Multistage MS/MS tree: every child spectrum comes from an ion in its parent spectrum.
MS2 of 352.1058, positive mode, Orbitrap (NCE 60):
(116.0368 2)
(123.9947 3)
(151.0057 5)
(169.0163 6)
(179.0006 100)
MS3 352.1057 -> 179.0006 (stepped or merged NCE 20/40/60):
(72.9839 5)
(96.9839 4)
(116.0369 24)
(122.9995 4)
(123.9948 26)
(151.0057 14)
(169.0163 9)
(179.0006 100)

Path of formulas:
C16H19ClN3O4+ -(C8H15NO3)-> C8H4ClN2O+
Question: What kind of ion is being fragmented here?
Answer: [M+H]+
Question: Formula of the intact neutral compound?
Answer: C16H18ClN3O4
Question: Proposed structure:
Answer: O=C(O)CCN(CC1CCCO1)C(=O)c1cnn2cccc(Cl)c12
Question: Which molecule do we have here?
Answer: 3-(1-{4-chloropyrazolo[1,5-a]pyridin-3-yl}-N-[(oxolan-2-yl)methyl]formamido)propanoic acid
